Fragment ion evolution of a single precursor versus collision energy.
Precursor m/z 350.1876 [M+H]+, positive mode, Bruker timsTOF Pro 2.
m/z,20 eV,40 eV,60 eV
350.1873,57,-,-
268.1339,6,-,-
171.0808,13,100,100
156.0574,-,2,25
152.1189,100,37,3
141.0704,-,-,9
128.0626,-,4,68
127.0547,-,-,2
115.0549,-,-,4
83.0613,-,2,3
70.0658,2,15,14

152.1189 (C8H14N3+) rules the low-energy spectrum, and 171.0808 (C12H11O+) rules the high-energy one.
{"fragments": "171.0808 C12H11O+, 156.0574 C9H6N3+, 152.1189 C8H14N3+, 128.0626 C10H8+, 70.0658 C4H8N+", "formula": "C21H23N3O2", "smiles": "COc1ccc2cccc(CC(=O)N3CCC(n4cc(C)cn4)C3)c2c1", "name": "2-(7-methoxynaphthalen-1-yl)-1-[3-(4-methyl-1H-pyrazol-1-yl)pyrrolidin-1-yl]ethan-1-one"}
